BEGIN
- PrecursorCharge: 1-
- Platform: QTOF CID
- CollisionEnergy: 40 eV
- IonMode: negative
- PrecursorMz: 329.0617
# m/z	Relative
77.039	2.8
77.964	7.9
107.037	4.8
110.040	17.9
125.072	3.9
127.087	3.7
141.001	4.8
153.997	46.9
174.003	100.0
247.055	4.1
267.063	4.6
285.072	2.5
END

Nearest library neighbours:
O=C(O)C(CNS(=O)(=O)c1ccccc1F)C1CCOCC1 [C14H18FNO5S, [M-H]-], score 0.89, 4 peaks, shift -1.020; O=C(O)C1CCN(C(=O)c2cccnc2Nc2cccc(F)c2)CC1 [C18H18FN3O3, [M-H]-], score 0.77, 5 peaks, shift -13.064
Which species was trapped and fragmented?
[M-H]-
Based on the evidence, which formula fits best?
C13H15FN2O5S
Tentative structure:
NC(=O)C1CCC(NS(=O)(=O)c2ccc(C(=O)O)cc2F)C1
